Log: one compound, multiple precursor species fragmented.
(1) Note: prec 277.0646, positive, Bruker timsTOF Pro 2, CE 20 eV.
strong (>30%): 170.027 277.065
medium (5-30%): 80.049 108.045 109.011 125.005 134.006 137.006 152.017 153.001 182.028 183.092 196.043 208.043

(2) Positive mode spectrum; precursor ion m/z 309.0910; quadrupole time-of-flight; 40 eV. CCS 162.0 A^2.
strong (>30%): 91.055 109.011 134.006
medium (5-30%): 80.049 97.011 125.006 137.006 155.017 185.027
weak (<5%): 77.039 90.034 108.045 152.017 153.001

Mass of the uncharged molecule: 308.0835 from 277.0646 as [M+H-CH3OH]+; 308.0837 from 309.0910 as [M+H]+.
- Molecular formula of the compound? C14H16N2O4S
- Determine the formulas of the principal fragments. from the [M+H]+ precursor, 185.027 C8H9O3S+; 125.006 C6H5OS+; 109.011 C6H5S+; 91.055 C7H7+; 80.049 C5H6N+
- Predicted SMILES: COCc1ccccc1S(=O)(=O)Nc1nocc1C1CC1
